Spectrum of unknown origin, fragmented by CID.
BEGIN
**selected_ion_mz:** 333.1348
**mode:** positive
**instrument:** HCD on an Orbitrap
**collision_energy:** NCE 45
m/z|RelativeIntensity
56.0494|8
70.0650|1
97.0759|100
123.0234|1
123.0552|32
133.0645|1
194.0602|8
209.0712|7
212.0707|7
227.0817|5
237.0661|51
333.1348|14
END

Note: [M+H]+ assumed; M = 333.1348 - 1.0073 = 332.1275 Da.
Candidate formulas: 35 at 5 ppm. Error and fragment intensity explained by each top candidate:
C10H18FN8O2P +0.3 ppm, 100%
C11H18ClFN8O -0.3 ppm, 100%
C19H16N4O2 +0.6 ppm, 100%
C9H14F2N10O2 +1.8 ppm, 100%
Result: C19H16N4O2 (+0.6 ppm, RDBE 14). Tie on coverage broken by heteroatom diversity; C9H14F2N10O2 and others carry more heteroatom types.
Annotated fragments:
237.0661 C14H9N2O2+, loss of C5H8N2
209.0712 C13H9N2O+, loss of C6H8N2O
194.0602 C13H8NO+, loss of C6H9N3O
123.0552 C6H7N2O+, loss of C13H10N2O
97.0759 C5H9N2+, loss of C14H8N2O2
Substructure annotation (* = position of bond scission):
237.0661 *C(=O)Nc1cccc(-c2nc3ccccc3o2)c1
209.0712 *Nc1cccc(-c2nc3ccccc3o2)c1
194.0602 *c1cccc(-c2nc3ccccc3o2)c1
123.0552 *C(=O)c1cc(C)nn1C
Identified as Cc1cc(C(=O)Nc2cccc(-c3nc4ccccc4o3)c2)n(C)n1 (molecular formula C19H16N4O2).
